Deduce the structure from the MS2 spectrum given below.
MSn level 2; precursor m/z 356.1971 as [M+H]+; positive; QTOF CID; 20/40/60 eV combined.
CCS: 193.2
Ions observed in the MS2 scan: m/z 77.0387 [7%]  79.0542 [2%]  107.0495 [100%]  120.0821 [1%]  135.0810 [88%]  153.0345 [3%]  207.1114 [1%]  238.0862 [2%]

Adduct [M+H]+ -> M = 356.1971 - 1.0073 = 355.1898 Da
Mass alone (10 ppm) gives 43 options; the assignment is C20H25N3O3, error +0.7 ppm, RDBE 10.
Annotated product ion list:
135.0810 C9H11O+, loss of C11H15N3O2
107.0495 C7H7O+, loss of C13H19N3O2; hydroxybenzyl
77.0387 C6H5+, loss of C14H21N3O3; phenyl
The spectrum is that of N-(4-acetamidophenyl)-2-{[(4-ethoxyphenyl)methyl](methyl)amino}acetamide, C20H25N3O3, SMILES CCOc1ccc(CN(C)CC(=O)Nc2ccc(NC(C)=O)cc2)cc1.
